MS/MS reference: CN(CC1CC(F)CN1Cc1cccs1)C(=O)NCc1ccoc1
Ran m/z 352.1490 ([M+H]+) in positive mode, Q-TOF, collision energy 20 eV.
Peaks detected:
         m/e       RA [%]
      97.011           13
     102.072            4
     133.114            8
     145.115            2
     198.076           29
     229.118          100
     352.150           33
CCS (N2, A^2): 179.0
